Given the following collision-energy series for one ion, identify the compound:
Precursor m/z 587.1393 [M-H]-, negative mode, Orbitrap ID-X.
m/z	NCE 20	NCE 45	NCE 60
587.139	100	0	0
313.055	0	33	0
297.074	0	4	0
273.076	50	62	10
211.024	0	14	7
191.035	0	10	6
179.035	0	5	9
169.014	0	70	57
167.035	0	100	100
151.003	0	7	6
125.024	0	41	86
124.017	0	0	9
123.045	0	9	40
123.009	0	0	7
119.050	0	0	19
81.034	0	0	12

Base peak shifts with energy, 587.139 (C28H27O14-) first, then 167.035 (C8H7O4-) at the top of the ramp.
Q: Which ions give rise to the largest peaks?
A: 313.055 C13H13O9-; 273.076 C15H13O5-; 211.024 C9H7O6-; 191.035 C10H7O4-; 169.014 C7H5O5-; 167.035 C8H7O4-; 125.024 C6H5O3-; 123.045 C7H7O2-
Q: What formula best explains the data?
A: C28H28O14
Q: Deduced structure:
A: Oc1cc(OC2OC(COC(=O)c3cc(O)c(O)c(O)c3)C(O)C(O)C2O)cc(O)c1C(=O)CCc1ccc(O)cc1
